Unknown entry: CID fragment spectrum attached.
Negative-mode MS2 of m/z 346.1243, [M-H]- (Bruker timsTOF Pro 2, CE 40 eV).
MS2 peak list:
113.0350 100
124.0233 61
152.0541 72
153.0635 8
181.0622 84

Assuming [M-H]-, subtracting the adduct gives 346.1243 + 1.0073 = 347.1316 Da for the neutral.
Of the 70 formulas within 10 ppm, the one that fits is C17H21N3O3S (+3.5 ppm, RDBE 9).
Taking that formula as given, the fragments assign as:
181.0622 C8H9N2O3-, loss of C9H11NS
153.0635 C8H11NS-, loss of C9H9N2O3
152.0541 C8H10NS-, loss of C9H10N2O3
124.0233 C6H6NS-, loss of C11H14N2O3
113.0350 C4H5N2O2-, loss of C13H15NOS
Fragment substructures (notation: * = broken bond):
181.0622 *NC(=O)C(C)NC(=O)c1ccoc1
153.0635 *Cc1nc2c(s1)CCCC2
152.0541 *Cc1nc2c(s1)CCCC2
113.0350 *NC(=O)C(C)NC(*)=O
The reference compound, CC(NC(=O)c1ccoc1)C(=O)NCCc1nc2c(s1)CCCC2, has the formula C17H21N3O3S.
